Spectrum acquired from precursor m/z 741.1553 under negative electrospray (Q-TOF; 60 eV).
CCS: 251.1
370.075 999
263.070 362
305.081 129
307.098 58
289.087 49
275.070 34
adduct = [2M-H]-
formula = C14H18ClN5O3S
precursor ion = C28H35Cl2N10O6S2-
fragments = 370.075 C14H17ClN5O3S-; 275.070 C13H12ClN4O-; 263.070 C12H12ClN4O-
smiles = NS(=O)(=O)CCN1CCN(C(=O)c2n[nH]c3ccc(Cl)cc23)CC1
